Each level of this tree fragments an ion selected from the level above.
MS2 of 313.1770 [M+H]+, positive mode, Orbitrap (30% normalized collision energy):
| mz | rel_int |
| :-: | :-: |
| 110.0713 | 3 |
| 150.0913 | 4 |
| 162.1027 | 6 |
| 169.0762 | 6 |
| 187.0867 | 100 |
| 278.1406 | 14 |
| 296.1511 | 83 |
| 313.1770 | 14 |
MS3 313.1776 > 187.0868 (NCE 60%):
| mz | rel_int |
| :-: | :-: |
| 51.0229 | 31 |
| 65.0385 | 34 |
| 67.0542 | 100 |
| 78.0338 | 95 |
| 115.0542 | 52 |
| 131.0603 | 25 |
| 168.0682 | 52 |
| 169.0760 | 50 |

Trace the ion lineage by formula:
C16H21N6O+ -(C5H10N4)-> C11H11N2O+
1. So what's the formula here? C16H20N6O
2. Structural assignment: n1nc2n(c1C1CCN(c3ccncc3C(N)=O)CC1)CCC2
